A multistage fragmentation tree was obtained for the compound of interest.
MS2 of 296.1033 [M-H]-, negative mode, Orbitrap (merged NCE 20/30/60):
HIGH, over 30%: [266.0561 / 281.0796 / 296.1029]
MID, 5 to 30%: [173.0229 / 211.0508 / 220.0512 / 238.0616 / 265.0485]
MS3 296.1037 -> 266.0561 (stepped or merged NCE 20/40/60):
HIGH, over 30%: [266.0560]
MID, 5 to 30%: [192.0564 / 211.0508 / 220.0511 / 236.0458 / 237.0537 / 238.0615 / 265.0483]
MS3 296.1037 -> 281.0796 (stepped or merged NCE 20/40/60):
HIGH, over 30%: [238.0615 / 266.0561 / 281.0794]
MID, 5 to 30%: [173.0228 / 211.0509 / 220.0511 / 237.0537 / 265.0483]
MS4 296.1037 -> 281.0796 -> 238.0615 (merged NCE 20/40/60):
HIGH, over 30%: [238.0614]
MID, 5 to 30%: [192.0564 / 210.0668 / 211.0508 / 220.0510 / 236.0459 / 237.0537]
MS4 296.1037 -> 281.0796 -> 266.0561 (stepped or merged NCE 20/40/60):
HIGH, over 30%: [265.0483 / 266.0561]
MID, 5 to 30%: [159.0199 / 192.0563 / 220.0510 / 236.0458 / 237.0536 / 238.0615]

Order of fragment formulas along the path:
C16H14N3O3- -(C2H6)-> C14H8N3O3-
C16H14N3O3- -(CH3)-> C15H11N3O3- -(C2H3O)-> C13H8N3O2-
C16H14N3O3- -(CH3)-> C15H11N3O3- -(CH3)-> C14H8N3O3-
What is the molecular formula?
C16H15N3O3
What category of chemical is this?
Organoheterocyclic compounds > Diazanaphthalenes > Benzodiazines
In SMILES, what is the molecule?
COc1cc2ncnc(Nc3ccc(O)cc3)c2cc1OC
Any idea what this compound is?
JANEX-1
